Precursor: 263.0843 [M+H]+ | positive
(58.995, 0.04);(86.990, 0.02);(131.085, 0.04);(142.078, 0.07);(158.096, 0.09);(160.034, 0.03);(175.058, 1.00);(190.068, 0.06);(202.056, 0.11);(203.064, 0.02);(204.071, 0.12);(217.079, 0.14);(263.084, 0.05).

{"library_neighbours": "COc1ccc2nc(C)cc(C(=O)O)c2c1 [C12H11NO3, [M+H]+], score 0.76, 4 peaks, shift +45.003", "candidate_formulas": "C13H14N2O2S (-2.2 ppm), C11H8F2N6 (-3.2 ppm), C5H16ClFN6OS (-3.3 ppm), C14H15O3P (+4.4 ppm); 17 CHNOPSFCl formulas within 5 ppm", "formula": "C13H14N2O2S", "rdbe": "8", "smiles": "Cc1ccc(-c2nc(N)sc2CC(=O)O)cc1C", "instrument": "Orbitrap ID-X", "collision_energy": "45% (normalized)"}
